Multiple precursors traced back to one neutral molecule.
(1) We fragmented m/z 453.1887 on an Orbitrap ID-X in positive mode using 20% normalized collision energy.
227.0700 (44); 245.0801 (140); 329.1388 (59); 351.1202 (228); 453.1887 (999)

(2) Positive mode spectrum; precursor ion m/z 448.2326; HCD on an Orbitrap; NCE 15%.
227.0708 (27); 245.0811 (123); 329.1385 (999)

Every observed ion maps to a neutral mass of 430.1995 from 453.1887 as [M+Na]+, 430.1988 from 448.2326 as [M+NH4]+.
{"formula": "C24H30O7", "fragments": "from the [M+Na]+ precursor, 351.1202 C19H20NaO5+, 329.1388 C19H21O5+, 245.0801 C14H13O4+, 227.0700 C14H11O3+", "np_class": "Shikimates and Phenylpropanoids; Coumarins; Pyranocoumarins", "smiles": "CC(C)CC(=O)OC1c2c(ccc3ccc(=O)oc23)OC(C)(C)C1OC(=O)CC(C)C", "reported_from": "Glehnia littoralis"}
